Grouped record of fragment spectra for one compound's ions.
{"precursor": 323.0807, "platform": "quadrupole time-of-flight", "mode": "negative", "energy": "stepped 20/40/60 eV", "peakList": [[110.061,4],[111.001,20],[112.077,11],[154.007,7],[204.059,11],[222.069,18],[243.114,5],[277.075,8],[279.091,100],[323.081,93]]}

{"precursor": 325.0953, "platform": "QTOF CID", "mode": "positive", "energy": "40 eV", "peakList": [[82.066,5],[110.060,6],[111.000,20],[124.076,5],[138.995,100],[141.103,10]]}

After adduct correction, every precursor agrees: 324.0880 from 323.0807 as [M-H]-, 324.0880 from 325.0953 as [M+H]+.
Assigned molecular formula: C15H17ClN2O4. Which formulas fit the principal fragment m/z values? from the [M+H]+ precursor, 141.103 C7H13N2O+; 138.995 C7H4ClO+; 111.000 C6H4Cl+; 110.060 C6H8NO+; 82.066 C5H8N+. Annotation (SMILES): O=C(c1ccc(Cl)cc1)N1CC(C(=O)NC)CCC1C(=O)O.
